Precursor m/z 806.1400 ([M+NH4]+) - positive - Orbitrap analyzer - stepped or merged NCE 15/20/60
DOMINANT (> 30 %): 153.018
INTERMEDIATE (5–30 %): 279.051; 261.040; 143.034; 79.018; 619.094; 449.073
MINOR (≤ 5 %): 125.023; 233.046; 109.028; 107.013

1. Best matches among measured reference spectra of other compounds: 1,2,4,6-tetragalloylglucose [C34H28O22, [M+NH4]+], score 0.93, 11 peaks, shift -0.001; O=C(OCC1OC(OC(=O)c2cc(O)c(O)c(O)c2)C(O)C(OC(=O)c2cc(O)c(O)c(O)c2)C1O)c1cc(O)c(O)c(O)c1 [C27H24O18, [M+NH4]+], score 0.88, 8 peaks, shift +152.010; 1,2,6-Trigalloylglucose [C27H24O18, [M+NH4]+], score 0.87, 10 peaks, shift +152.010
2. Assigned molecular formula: C34H28O22
3. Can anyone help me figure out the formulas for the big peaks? 619.094 C27H23O17+, 449.073 C20H17O12+, 153.018 C7H5O4+, 143.034 C6H7O4+, 79.018 C5H3O+
4. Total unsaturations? 21
5. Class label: Phenylpropanoids and polyketides > Tannins
6. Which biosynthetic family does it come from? Shikimates and Phenylpropanoids > Phenolic acids (C6-C1) > Gallotannins
7. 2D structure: O=C(OCC1OC(OC(=O)c2cc(O)c(O)c(O)c2)C(O)C(OC(=O)c2cc(O)c(O)c(O)c2)C1OC(=O)c1cc(O)c(O)c(O)c1)c1cc(O)c(O)c(O)c1
8. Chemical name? 1,3,4,6-Tetragalloylglucose
